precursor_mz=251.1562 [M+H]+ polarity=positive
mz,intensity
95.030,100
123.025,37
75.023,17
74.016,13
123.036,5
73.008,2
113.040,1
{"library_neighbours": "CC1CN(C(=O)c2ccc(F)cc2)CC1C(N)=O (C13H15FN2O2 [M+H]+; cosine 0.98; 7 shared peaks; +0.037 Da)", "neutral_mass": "250.1481", "candidate_formulas": "C16H23Cl (+0.4 ppm), C14H19FN2O (+3.1 ppm), C13H24ClFO (-4.2 ppm), C7H16F2N8 (+9.3 ppm); 8 CHNOPSFCl formulas within 10 ppm", "formula": "C14H19FN2O", "fragments": "123.025 C7H4FO+, 95.030 C6H4F+, 75.023 C6H3+, 74.016 C6H2+", "smiles": "CC1CCCN(C(=O)c2ccc(F)cc2)C1CN", "instrument": "Bruker timsTOF Pro 2", "collision_energy": "60 eV", "ccs": "159.4"}
